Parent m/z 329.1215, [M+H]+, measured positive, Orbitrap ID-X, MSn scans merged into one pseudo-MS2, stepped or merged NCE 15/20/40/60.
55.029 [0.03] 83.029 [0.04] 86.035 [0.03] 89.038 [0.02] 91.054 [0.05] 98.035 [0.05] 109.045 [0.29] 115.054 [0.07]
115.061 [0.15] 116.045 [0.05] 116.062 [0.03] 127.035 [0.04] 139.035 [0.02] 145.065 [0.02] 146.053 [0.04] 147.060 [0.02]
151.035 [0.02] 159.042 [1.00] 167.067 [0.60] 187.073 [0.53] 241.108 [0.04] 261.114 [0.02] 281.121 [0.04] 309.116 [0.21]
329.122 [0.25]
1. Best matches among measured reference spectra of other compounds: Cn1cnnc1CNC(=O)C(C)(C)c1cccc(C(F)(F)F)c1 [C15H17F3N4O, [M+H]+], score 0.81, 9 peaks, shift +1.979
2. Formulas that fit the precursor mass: C19H18ClFN2 (-0.1 ppm), C14H15F3N4O2 (-1.5 ppm), C9H21N4O7P (-1.7 ppm); 31 CHNOPSFCl formulas within 5 ppm
3. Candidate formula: C14H15F3N4O2
4. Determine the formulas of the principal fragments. 309.116 C14H15F2N4O2+, 241.108 C13H13N4O+, 187.073 C10H10F3+, 167.067 C10H9F2+, 115.061 C3H7N4O+, 115.054 C9H7+, 109.045 C7H6F+, 98.035 C3H4N3O+
5. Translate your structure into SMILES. [nH]1c(CNC(=O)C(C)(C)c2cccc(C(F)(F)F)c2)n[nH]c1=O
